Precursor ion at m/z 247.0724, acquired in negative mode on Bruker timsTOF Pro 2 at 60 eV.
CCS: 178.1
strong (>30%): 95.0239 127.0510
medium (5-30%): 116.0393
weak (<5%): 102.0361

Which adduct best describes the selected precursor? [M-H]-
Give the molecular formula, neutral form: C12H12N2O4
Give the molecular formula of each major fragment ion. 127.0510 C5H7N2O2-; 116.0393 C7H4N2-
Connectivity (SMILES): COCCc1nc(-c2ccc(C(=O)O)cc2)no1
